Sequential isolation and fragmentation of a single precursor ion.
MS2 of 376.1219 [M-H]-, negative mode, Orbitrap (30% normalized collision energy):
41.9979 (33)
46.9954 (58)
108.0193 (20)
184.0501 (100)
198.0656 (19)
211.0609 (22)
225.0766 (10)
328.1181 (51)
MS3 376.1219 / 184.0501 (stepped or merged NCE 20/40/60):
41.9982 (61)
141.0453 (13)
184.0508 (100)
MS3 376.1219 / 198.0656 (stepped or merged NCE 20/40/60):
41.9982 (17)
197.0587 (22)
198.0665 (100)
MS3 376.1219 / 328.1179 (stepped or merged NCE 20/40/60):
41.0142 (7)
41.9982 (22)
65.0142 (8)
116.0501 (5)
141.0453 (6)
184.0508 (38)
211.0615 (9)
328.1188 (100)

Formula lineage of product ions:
C20H18N5OS-, minus CH4S gives C19H14N5O-
formula	C20H19N5OS
smiles	Nc1c(-c2nc(-c3cccc(C)c3)no2)c(SC)nn1Cc1ccccc1
